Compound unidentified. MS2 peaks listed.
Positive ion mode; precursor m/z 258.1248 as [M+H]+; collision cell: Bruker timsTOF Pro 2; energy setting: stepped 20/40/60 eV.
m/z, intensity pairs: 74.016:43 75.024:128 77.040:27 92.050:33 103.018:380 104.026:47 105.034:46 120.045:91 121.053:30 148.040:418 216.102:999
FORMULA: C14H15N3O2
SMILES: O=C(NC1CCCC1)c1ccc(-c2ncno2)cc1
